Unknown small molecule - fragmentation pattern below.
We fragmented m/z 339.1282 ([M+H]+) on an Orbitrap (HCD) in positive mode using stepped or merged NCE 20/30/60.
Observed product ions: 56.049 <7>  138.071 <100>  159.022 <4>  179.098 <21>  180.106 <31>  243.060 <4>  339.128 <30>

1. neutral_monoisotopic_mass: 338.1213
2. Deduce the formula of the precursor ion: C15H20FN4O2S+
3. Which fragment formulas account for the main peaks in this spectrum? 179.098 C10H12FN2+; 138.071 C8H9FN+; 56.049 C3H6N+
4. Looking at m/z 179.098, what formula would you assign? C10H12FN2+
5. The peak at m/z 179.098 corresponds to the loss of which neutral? C5H8N2O2S
6. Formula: C15H19FN4O2S
7. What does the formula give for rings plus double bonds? 8
8. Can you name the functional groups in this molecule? aniline nitrogen; sulfonamide; benzene ring; piperazine; pyrazole; aryl fluoride
9. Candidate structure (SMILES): Cc1nn(C)cc1S(=O)(=O)N1CCN(c2ccccc2F)CC1
